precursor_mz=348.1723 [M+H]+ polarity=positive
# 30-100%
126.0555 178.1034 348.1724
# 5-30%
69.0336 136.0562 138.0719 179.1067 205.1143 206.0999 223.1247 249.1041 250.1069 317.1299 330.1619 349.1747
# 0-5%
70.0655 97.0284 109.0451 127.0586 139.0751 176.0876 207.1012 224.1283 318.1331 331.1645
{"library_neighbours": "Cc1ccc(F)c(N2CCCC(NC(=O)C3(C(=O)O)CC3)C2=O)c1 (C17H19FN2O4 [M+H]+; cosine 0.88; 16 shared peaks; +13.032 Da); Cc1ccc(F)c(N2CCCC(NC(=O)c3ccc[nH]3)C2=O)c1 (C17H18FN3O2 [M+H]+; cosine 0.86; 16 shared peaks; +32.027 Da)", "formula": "C18H22FN3O3", "groups": "amide, lactam, benzene ring, aryl fluoride", "smiles": "N(C(=O)C1(C(=O)NC)CC1)C1CCCN(c2ccc(F)cc2C)C1=O", "instrument": "Bruker timsTOF Pro 2", "collision_energy": "stepped 20/40/60 eV", "ccs": "183.1"}
